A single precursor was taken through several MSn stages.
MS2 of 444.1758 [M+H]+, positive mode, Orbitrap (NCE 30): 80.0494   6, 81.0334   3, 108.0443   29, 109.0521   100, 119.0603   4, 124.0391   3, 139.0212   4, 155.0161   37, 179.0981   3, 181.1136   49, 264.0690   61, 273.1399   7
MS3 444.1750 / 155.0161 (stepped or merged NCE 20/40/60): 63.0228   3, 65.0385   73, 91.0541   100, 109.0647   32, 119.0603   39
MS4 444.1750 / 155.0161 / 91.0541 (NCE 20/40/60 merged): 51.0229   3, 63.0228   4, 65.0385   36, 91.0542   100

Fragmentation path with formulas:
C23H27FN3O3S+, minus C16H20FN3O gives C7H7O2S+, minus O2S gives C7H7+
Formula	C23H26FN3O3S
Smiles	o1cccc1C(CNS(=O)(=O)c1ccc(C)cc1)N1CCN(c2ccccc2F)CC1
